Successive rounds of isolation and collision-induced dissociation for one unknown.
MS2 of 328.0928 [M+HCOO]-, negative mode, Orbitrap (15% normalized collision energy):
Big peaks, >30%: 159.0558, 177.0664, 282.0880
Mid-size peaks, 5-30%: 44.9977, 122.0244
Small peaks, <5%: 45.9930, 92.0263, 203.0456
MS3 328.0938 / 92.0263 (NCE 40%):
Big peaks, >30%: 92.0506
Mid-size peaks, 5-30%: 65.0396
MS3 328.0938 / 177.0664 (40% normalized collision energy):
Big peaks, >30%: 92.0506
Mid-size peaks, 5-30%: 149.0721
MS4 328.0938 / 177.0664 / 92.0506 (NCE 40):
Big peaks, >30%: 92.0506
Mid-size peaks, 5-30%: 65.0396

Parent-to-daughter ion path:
C16H14N3O5-, minus C7H5NO3 gives C9H9N2O2-, minus C3H3NO2 gives C6H6N-
FORMULA	C15H13N3O3
SMILES	CN1C(=O)c2ccccc2NC1c1ccc([N+](=O)[O-])cc1
